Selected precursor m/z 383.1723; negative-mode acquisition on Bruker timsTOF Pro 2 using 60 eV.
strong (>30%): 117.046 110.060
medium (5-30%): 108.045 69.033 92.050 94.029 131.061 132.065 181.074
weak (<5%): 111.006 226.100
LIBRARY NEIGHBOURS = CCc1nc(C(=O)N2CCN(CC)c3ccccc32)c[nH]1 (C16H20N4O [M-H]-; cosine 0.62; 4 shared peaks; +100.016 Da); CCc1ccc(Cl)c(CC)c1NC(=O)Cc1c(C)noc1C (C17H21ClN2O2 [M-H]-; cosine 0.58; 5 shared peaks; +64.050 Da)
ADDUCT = [M+HCOO]-
NEUTRAL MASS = 338.1743
FORMULA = C19H22N4O2
GROUPS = amide, aniline nitrogen, nitrile, benzene ring, piperidine
NAME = N-[1-(2-cyanophenyl)piperidin-3-yl]-2-(3,5-dimethyl-1,2-oxazol-4-yl)acetamide
SMILES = Cc1noc(C)c1CC(=O)NC1CCCN(c2ccccc2C#N)C1
